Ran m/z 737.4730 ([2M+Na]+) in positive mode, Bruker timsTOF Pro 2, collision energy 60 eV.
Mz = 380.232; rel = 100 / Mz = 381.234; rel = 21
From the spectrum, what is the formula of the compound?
C21H31N3O2
Which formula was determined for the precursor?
C42H62N6NaO4+
